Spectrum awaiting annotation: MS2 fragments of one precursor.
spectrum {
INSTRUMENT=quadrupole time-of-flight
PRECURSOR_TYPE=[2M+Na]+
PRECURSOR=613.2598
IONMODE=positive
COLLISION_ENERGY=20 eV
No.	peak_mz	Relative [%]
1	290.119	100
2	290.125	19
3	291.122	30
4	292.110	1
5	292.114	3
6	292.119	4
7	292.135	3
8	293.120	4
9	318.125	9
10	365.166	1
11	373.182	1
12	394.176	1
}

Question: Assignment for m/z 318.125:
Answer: C14H21N3NaO2S+
Question: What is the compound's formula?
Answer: C14H21N3O2S
Question: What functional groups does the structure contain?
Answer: amide, morpholine
Question: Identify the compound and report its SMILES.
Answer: CCC1CN(C(=O)c2snnc2C2CC2)CC(CC)O1
